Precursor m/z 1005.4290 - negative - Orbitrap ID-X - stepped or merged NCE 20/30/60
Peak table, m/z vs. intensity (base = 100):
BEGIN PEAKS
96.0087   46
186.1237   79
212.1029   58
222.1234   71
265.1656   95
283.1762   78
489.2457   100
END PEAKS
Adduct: [M-H]-
Formula: C43H66N12O12S2
Class: Amino acids, peptides, and analogues
Np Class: Amino acids and Peptides; Oligopeptides
Name: oxystin
Smiles: CCC(C)C1NC(=O)C(Cc2ccc(O)cc2)NC(=O)C(N)CSSCC(C(=O)N2CCCC2C(=O)NC(CC(C)C)C(=O)NCC(N)=O)NC(=O)C(CC(N)=O)NC(=O)C(CCC(N)=O)NC1=O
Reported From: Oxystelma esculentum
